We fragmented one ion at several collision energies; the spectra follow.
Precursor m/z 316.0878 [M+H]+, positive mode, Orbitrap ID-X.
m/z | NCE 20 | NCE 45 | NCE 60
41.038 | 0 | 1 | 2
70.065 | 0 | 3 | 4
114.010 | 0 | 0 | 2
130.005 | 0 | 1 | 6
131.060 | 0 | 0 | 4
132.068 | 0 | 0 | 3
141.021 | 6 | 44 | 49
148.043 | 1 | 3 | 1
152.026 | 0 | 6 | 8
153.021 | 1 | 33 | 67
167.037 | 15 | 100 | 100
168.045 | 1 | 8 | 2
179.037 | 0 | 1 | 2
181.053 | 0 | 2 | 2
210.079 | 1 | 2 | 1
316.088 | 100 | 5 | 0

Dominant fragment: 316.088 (C13H19ClN3O2S+) at low energy, 167.037 (C8H8ClN2+) at high energy.
- Exercise: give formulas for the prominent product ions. 167.037 C8H8ClN2+, 153.021 C7H6ClN2+, 141.021 C6H6ClN2+
- Chemical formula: C13H18ClN3O2S
- Best-matching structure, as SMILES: O=S(=O)(C1CC1)N(C)CC1CN(c2ccc(Cl)cn2)C1
